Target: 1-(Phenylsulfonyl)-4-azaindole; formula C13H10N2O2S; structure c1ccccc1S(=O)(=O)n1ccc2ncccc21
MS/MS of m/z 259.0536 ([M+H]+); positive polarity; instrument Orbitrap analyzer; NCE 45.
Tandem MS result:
mass,rel_int,annotation
77.0382,0.09,C6H5+
95.0487,0.08,
105.0442,0.04,
118.0521,1.00,C7H6N2+
133.0392,0.11,
259.0534,0.05,C13H11N2O2S+
